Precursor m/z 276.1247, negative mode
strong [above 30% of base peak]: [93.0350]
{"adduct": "[M-H]-", "candidate_formulas": "C15H19NO4 (+2.1 ppm), C16H15N5 (-2.8 ppm), C16H20FNS (+7.0 ppm), C8H16FN7O3 (+7.6 ppm); 15 CHNOPSFCl formulas within 10 ppm", "formula": "C15H19NO4", "rdbe": "7", "smiles": "C1(C(=O)O)C(C)CCCN1C(=O)COc1ccccc1", "instrument": "Bruker timsTOF Pro 2", "collision_energy": "60 eV"}
